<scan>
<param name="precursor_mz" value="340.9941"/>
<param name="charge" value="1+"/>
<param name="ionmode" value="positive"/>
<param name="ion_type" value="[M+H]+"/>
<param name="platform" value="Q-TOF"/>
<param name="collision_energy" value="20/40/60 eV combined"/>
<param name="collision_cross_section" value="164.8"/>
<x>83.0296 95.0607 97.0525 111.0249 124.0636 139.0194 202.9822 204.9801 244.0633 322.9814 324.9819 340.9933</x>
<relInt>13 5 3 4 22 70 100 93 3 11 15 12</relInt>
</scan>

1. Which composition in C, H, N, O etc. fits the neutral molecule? C13H10BrFN2O3
2. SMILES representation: O=C(Nc1cn(C)cc(Br)c1=O)c1ccc(O)cc1F
3. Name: N-(5-bromo-1-methyl-4-oxo-1,4-dihydropyridin-3-yl)-2-fluoro-4-hydroxybenzamide
